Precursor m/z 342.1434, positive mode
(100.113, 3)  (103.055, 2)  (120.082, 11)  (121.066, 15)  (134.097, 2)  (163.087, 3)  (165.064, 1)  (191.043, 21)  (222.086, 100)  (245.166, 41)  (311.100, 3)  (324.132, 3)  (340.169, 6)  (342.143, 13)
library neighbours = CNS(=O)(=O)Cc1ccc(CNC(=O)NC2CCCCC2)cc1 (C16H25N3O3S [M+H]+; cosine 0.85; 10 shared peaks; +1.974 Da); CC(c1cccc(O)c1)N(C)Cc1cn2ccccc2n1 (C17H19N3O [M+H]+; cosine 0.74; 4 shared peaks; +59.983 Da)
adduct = [M+H]+
neutral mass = 341.1351
formula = C16H18F3N3O2
precursor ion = C16H19F3N3O2+
fragments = 324.132 C16H17F3N3O+, 222.086 C8H11F3N3O+, 191.043 C7H6F3N2O+
neutral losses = H2O (water) to 324.132
smiles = Cc1nn(CC(F)(F)F)cc1C(=O)N(C)C(CO)c1ccccc1
instrument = Bruker timsTOF Pro 2
collision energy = 20 eV
ccs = 175.5
